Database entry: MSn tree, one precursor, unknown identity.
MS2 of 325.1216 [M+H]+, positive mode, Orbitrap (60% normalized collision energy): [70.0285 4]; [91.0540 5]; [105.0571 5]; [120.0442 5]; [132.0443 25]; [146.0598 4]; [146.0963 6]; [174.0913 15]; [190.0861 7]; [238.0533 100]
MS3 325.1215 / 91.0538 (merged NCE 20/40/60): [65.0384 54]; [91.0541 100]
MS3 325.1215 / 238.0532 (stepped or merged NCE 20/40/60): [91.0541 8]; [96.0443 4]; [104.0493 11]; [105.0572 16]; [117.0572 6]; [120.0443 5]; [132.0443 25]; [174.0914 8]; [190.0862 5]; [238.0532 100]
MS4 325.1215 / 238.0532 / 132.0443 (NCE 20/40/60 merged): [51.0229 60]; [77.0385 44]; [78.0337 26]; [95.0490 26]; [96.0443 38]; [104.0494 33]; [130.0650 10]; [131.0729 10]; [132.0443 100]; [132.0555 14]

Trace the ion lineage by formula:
C15H21N2O4S+, minus C4H9NO gives C11H12NO3S+, minus C3H6O2S gives C8H6NO+
Which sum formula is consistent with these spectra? C15H20N2O4S. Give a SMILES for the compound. O=C(c1ccc(N2CCCCS2(=O)=O)cc1)N1CCOCC1.
